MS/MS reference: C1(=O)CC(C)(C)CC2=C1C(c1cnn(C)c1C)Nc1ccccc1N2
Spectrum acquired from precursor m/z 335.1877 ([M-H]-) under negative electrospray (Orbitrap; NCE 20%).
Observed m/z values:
335.188(999)
317.177(122)
315.161(33)
239.118(29)
131.061(51)
